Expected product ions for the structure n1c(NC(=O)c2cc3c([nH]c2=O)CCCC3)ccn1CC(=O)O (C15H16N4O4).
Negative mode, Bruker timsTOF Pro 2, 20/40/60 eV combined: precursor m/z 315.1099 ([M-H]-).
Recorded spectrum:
strong (>30%): 191.0829 216.0774 271.1196
medium (5-30%): 94.0402 148.0765 173.0720 253.1093 269.1038
Collision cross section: 189.3
